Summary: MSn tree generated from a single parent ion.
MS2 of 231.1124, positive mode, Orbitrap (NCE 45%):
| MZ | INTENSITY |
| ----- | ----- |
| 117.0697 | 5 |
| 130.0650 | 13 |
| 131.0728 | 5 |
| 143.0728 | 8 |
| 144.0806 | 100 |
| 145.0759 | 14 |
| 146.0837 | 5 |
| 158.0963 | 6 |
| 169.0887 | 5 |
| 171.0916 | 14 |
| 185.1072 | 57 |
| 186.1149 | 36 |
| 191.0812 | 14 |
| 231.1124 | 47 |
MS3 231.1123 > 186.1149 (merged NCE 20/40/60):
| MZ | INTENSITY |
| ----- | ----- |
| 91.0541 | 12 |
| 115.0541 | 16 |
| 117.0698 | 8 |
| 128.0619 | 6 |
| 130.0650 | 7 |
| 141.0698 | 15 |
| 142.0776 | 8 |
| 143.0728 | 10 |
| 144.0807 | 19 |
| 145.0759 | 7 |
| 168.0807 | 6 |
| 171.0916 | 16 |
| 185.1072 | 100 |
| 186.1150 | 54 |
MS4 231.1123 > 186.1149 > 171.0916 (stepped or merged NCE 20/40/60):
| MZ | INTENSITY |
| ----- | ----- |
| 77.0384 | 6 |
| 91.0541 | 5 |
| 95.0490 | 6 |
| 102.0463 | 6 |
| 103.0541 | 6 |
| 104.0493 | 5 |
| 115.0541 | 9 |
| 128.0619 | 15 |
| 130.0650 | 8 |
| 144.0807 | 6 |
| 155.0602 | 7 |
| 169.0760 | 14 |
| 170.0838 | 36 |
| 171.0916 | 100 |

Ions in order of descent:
C13H15N2O2+ -(CHO2)-> C12H14N2+ -(CH3)-> C11H11N2+
Adduct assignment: [M+H]+. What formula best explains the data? C13H14N2O2. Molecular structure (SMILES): Cc1cc(C)n(-c2ccc(CC(=O)O)cc2)n1.
